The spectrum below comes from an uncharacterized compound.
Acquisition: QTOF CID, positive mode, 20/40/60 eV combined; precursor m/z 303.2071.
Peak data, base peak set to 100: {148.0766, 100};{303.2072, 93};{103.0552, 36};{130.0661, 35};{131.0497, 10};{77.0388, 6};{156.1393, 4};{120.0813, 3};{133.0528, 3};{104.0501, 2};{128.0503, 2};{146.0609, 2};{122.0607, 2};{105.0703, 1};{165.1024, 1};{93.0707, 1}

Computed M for [M+H]+: 303.2071 - 1.0073 = 302.1998
Even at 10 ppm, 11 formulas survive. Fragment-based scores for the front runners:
C11H26N8S -1.0 ppm, 6%
C18H26N2O2 +1.3 ppm, 100%
C13H27ClN6 +4.1 ppm, 56%
C11H23FN8O +6.4 ppm, 10%
C16H25F3N2 +9.4 ppm, 6%
Fragment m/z 156.1393 (C9H18NO+) is derivable from C18H26N2O2 only; C13H27ClN6 lacks the atoms for it.
Result: C18H26N2O2 explains the most MS/MS signal at +1.3 ppm, RDBE 7.
Working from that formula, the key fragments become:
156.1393 C9H18NO+, loss of C9H9NO
148.0766 C9H10NO+, loss of C9H17NO
131.0497 C9H7O+, loss of C9H20N2O
130.0661 C9H8N+, loss of C9H19NO2
120.0813 C8H10N+, loss of C10H17NO2
77.0388 C6H5+, loss of C12H22N2O2
Rough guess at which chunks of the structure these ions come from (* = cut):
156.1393 *NC(=O)CCC1CCCCC1
148.0766 *C1CCCc2[nH]c(=O)ccc21
Candidate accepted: O=C(CCC1CCCCC1)NC1CCCc2[nH]c(=O)ccc21, C18H26N2O2.
